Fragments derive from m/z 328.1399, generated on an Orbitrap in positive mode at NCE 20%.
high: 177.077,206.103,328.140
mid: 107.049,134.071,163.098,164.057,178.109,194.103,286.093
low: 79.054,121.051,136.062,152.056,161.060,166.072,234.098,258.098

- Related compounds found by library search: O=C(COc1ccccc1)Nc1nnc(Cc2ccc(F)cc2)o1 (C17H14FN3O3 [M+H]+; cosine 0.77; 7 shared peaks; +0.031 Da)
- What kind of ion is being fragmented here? [M+H]+
- Exact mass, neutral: 327.1331
- What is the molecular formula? C16H17N5O3
- Total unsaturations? 11
- What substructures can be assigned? amide, benzene ring, pyrazole
- Output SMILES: CC(C)n1nccc1-c1nnc(NC(=O)COc2ccccc2)o1
